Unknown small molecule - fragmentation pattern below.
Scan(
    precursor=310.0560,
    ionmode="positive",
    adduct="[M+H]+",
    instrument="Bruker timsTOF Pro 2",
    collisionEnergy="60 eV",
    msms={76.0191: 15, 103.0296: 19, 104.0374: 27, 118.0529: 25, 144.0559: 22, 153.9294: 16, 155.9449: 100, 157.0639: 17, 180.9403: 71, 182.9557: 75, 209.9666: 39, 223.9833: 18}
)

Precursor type [M+H]+; M(neutral) = 310.0560 - 1.0073 = 309.0487 Da.
The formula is C13H16BrN3O (+3.4 ppm, RDBE 7).
Breaking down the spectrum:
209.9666 C7H5BrN3+, loss of C6H12O
182.9557 C6H4BrN2+, loss of C7H13NO
180.9403 C6H2BrN2+, loss of C7H15NO
155.9449 C5H3BrN+, loss of C8H14N2O
104.0374 C6H4N2+, loss of C7H13BrNO
Fragments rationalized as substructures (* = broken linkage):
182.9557 *c1ncc(Br)cc1C#N
180.9403 *c1ncc(Br)cc1C#N
155.9449 *c1cc(Br)cnc1*
104.0374 *c1cnc(*)c(C#N)c1
Formula C13H16BrN3O - structure CC1CC(CO)CN(c2ncc(Br)cc2C#N)C1.
Note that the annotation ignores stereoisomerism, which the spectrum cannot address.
